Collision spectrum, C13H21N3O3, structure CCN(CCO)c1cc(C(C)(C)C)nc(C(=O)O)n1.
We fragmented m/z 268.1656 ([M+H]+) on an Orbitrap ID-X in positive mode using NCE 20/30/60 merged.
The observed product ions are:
big peaks (30-100%): 224.1759 | mid-size peaks (5-30%): 150.1024 / 164.1181 / 165.1259 / 178.1338 / 194.1286 / 208.1443 / 209.1522 | small peaks (0-5%): 136.0994 / 162.1025 / 176.1182 / 180.1495 / 268.1655
